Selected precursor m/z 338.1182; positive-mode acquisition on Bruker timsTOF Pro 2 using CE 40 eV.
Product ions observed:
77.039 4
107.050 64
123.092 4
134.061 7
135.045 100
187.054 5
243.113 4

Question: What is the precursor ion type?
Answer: [M+H]+
Question: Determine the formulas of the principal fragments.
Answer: 135.045 C8H7O2+, 134.061 C8H8NO+, 123.092 C7H11N2+, 107.050 C7H7O+, 77.039 C6H5+
Question: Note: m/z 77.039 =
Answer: C6H5+
Question: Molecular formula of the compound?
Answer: C15H19N3O4S
Question: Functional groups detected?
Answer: carboxylic acid, sulfonamide, benzene ring, imidazole
Question: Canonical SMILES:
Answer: c1cc(CNS(=O)(=O)c2cn(C)c(C(C)C)n2)ccc1C(=O)O
